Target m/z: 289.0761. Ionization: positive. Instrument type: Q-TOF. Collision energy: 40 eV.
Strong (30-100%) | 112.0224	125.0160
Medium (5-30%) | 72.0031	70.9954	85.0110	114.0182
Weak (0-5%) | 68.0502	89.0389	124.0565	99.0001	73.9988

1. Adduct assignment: [M+H]+
2. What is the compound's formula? C13H12N4O2S
3. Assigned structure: Cc1csc(Cn2c(=O)c(C#N)cn(C3CC3)c2=O)n1
